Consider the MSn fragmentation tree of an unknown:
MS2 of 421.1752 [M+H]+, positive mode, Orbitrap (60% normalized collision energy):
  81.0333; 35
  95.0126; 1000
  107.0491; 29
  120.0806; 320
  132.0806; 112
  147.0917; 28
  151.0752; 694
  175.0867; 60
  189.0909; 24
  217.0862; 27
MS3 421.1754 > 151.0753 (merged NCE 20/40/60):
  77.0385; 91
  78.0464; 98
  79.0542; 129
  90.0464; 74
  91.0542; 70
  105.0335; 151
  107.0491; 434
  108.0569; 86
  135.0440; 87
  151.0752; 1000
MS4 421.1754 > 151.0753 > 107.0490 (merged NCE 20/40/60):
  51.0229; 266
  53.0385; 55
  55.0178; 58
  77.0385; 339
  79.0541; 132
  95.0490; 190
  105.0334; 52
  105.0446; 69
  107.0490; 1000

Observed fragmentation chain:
C24H25N2O5+ -(C15H14N2O3)-> C9H11O2+ -(C2H4O)-> C7H7O+
formula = C24H24N2O5
smiles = COc1ccc(CC(=O)Nc2ccc3c(c2)CN(C(=O)c2ccco2)CC3)cc1OC
